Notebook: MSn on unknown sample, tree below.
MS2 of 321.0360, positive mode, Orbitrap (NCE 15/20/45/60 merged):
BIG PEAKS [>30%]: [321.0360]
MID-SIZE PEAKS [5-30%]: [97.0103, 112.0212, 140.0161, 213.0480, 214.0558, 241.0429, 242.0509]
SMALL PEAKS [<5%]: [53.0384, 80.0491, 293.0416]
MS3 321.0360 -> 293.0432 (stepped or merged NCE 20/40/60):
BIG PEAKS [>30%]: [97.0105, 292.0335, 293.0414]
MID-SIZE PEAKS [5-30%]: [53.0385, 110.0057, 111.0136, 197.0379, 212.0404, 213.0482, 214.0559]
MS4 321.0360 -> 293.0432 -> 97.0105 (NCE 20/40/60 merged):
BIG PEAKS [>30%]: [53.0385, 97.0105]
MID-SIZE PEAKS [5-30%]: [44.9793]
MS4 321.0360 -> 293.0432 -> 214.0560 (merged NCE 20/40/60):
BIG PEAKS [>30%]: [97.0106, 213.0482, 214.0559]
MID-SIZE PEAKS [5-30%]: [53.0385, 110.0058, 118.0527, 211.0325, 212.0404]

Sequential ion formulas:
C14H13N2O3S2+ -(CO)-> C13H13N2O2S2+ -(C8H8N2O2S)-> C5H5S+
C14H13N2O3S2+ -(CO)-> C13H13N2O2S2+ -(CH3O2S)-> C12H10N2S+
ADDUCT	[M+H]+
FORMULA	C14H12N2O3S2
SMILES	CS(=O)(=O)c1ccc(Nc2nc(-c3ccoc3)cs2)cc1
